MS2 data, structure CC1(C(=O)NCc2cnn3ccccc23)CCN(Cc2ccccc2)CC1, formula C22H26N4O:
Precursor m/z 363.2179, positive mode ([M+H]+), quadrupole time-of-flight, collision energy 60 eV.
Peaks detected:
|| MZ || relative abundance || Ion ||
|| 65.0395 || 3 || C5H5+ ||
|| 78.0348 || 10 || C5H4N+ ||
|| 91.0548 || 96 || C7H7+ ||
|| 104.0501 || 41 || C7H6N+ ||
|| 131.0610 || 100 || C8H7N2+ ||
